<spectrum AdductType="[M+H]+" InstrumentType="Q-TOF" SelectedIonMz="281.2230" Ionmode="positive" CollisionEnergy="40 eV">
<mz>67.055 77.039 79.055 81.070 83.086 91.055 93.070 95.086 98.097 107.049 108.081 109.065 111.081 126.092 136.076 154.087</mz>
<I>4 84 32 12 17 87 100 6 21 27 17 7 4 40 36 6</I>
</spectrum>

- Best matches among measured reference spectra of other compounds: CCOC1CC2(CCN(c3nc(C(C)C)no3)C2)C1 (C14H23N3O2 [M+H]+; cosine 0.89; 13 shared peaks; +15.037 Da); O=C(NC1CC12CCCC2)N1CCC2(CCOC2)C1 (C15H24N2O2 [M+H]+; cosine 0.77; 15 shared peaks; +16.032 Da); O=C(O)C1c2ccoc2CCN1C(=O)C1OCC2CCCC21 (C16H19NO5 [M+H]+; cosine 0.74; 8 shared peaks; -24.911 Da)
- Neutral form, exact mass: 280.2151
- Determine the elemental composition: C16H28N2O2
- What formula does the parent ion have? C16H29N2O2+
- Which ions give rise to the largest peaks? 136.076 C8H10NO+; 126.092 C7H12NO+; 107.049 C7H7O+; 98.097 C6H12N+; 93.070 C7H9+; 91.055 C7H7+; 79.055 C6H7+; 77.039 C6H5+
- What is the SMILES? CCOC1CC2(CCN(C(=O)N3CCCCC3C)C2)C1
